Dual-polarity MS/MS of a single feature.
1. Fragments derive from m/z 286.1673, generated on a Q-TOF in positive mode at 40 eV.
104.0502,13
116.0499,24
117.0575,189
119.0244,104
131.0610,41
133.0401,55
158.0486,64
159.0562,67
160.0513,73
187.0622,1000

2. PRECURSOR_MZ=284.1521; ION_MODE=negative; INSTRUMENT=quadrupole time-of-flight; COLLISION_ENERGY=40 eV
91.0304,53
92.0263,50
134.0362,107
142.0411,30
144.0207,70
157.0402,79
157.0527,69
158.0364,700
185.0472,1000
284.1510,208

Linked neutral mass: 285.1600 from 286.1673 as [M+H]+; 285.1594 from 284.1521 as [M-H]-
FORMULA: C15H19N5O
FRAGMENTS: from the [M+H]+ precursor, 187.0622 C9H7N4O+, 160.0513 C8H6N3O+, 159.0562 C9H7N2O+, 133.0401 C7H5N2O+, 119.0244 C6H3N2O+
NAME: 4-methyl-N-[6-(1H-pyrazol-1-yl)pyridin-3-yl]piperidine-1-carboxamide
SMILES: CC1CCN(C(=O)Nc2ccc(-n3cccn3)nc2)CC1
